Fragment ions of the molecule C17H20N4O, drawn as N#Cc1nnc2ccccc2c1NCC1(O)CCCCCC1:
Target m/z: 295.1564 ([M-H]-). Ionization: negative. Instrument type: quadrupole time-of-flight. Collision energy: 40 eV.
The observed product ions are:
116.0374 3
126.0346 100
128.0500 6
154.0409 60
167.0360 7
169.0518 33
183.0674 19
CCS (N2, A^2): 174.1
